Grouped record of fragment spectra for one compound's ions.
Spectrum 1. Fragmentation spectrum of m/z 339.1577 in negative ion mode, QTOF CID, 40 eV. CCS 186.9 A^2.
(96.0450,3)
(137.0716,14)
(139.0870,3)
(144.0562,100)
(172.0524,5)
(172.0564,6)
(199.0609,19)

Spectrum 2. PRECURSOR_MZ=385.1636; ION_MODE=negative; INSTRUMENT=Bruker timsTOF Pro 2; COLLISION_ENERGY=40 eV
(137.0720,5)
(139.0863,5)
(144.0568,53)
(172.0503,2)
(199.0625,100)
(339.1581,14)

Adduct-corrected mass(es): 340.1650 from 339.1577 as [M-H]-; 340.1654 from 385.1636 as [M+HCOO]-.
formula: C17H20N6O2
fragments: from the [M+HCOO]- precursor, 339.1581 C17H19N6O2-, 199.0625 C10H7N4O-, 144.0568 C8H6N3-, 139.0863 C7H11N2O-, 137.0720 C7H9N2O-
smiles: O=C1CC2(CCN(C(=O)NCc3ccnc(-n4cccn4)c3)C2)CN1
